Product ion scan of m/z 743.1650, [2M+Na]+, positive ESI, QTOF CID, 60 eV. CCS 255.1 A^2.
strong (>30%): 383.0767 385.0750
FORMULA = C18H17ClN2O4
FRAGMENTS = 383.0767 C18H17ClN2NaO4+
RDBE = 11
